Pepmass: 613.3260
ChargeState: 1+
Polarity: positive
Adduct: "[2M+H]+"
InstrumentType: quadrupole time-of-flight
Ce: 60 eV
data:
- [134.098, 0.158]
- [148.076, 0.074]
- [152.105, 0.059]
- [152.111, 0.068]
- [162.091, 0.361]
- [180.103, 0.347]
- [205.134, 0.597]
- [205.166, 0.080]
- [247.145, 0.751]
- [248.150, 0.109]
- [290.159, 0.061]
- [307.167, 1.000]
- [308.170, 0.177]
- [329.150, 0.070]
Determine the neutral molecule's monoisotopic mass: 306.1580
Q: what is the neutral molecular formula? C16H22N2O4
Which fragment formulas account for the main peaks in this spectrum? 307.167 C16H23N2O4+, 247.145 C14H19N2O2+, 205.134 C12H17N2O+, 162.091 C10H12NO+, 148.076 C9H10NO+, 134.098 C9H12N+
Annotation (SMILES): CC(C)(C)c1ccc(C(=O)N2CCOCC2CC(=O)O)nc1
